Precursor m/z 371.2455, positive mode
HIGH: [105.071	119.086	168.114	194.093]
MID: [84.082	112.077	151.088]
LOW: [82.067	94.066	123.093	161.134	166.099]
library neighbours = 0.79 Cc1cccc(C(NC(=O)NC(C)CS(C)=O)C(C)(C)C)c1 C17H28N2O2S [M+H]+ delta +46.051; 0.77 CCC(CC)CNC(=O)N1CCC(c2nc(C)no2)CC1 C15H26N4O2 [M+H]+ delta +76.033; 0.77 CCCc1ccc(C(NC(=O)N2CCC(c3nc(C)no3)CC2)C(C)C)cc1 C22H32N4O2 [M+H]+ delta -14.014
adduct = [M+H]+
candidate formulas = C18H31FN4O3 (+0.6 ppm), C21H30N4O2 (+3.6 ppm), C15H35ClN4O4 (+9.6 ppm); 33 CHNOPSFCl formulas within 10 ppm
formula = C21H30N4O2
smiles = Cc1cccc(C(NC(=O)N2CCC(c3nc(C)no3)CC2)C(C)(C)C)c1
name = N-[2,2-dimethyl-1-(3-methylphenyl)propyl]-4-(3-methyl-1,2,4-oxadiazol-5-yl)piperidine-1-carboxamide
instrument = Bruker timsTOF Pro 2
collision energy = 40 eV
ccs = 196.2
